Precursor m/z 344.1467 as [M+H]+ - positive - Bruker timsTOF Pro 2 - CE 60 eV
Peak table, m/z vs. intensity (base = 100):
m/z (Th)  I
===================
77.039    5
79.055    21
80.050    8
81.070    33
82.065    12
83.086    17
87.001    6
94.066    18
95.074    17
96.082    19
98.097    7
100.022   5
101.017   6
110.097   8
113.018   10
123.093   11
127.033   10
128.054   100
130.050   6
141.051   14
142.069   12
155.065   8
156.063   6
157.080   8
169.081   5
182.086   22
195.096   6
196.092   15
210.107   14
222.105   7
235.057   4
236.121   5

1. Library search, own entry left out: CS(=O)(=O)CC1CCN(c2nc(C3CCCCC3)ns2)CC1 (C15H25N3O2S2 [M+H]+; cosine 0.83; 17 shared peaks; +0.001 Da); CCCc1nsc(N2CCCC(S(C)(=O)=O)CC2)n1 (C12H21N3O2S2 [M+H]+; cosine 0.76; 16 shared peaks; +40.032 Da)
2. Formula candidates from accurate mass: C15H25N3O2S2 (+1.8 ppm), C13H22N5O4P (-4.4 ppm), C16H26NO3PS (+6.8 ppm), C14H24ClF2NO4 (+9.4 ppm), C12H27ClN3O4P (-9.8 ppm); 56 CHNOPSFCl formulas within 10 ppm
3. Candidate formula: C15H25N3O2S2
4. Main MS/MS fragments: 128.054 C6H10NS+, 96.082 C6H10N+, 94.066 C6H8N+, 81.070 C6H9+, 79.055 C6H7+
5. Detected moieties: sulfone, piperidine
6. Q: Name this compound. 1-(3-cyclohexyl-1,2,4-thiadiazol-5-yl)-3-(methanesulfonylmethyl)piperidine
7. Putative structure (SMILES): CS(=O)(=O)CC1CCCN(c2nc(C3CCCCC3)ns2)C1
